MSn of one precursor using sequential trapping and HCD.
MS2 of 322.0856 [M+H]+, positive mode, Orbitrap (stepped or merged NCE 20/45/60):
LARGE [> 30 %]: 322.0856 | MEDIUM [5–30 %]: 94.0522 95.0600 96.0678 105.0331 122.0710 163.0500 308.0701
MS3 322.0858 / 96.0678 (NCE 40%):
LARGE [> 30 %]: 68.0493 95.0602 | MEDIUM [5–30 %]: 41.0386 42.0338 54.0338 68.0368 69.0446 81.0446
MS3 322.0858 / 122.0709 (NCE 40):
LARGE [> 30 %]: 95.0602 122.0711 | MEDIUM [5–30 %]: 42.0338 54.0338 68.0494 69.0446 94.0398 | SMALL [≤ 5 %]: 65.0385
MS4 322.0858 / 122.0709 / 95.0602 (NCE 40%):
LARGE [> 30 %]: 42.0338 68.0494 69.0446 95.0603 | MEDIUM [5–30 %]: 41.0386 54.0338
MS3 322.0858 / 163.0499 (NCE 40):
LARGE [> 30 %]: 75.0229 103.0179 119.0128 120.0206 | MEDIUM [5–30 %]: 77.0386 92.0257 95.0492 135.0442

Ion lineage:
C14H16N3O4S+, minus C9H8NO4S gives C5H8N2+
C14H16N3O4S+, minus C8H8O4S gives C6H8N3+, minus CHN gives C5H7N2+
Formula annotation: C14H15N3O4S. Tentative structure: COC(=O)c1ccc(S(=O)(=O)N2CCn3nccc3C2)cc1.
